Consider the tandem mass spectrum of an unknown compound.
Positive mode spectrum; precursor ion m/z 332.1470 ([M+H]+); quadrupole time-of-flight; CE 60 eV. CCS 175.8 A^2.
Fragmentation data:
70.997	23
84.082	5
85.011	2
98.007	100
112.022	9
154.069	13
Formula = C14H25N3O2S2
Smiles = CC(C)(C)c1nc(CNC2CCN(S(C)(=O)=O)CC2)cs1
Name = N-[(2-tert-butyl-1,3-thiazol-4-yl)methyl]-1-methanesulfonylpiperidin-4-amine
